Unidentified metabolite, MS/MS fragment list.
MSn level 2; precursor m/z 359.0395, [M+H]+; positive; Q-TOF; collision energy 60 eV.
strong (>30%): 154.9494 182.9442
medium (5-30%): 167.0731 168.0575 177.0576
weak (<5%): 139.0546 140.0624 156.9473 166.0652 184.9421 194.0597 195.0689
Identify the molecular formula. C17H15BrN2O2. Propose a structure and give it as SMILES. O=C(Nc1cccc(C(=O)NC2CC2)c1)c1cccc(Br)c1.
